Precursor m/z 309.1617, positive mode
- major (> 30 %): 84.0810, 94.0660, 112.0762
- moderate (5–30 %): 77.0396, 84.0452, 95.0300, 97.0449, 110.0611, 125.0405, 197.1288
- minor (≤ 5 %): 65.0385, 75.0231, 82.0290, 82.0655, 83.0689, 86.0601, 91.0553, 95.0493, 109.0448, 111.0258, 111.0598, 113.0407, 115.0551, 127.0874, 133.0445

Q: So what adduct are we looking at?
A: [M+H]+
Q: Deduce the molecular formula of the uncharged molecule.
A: C16H21FN2O3
Q: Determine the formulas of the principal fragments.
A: 125.0405 C7H6FO+; 112.0762 C6H10NO+; 97.0449 C6H6F+; 95.0300 C6H4F+; 84.0810 C5H10N+
Q: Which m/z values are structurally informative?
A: 84.0810 = tetrahydropyridinium (piperidine type)
Q: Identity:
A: 1-[4-(4-fluorophenoxy)butanoyl]piperidine-4-carboxamide
Q: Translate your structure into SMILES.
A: C1CC(C(N)=O)CCN1C(=O)CCCOc1ccc(F)cc1
Q: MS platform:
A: Bruker timsTOF Pro 2
Q: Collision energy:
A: 60 eV
Q: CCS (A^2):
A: 171.9
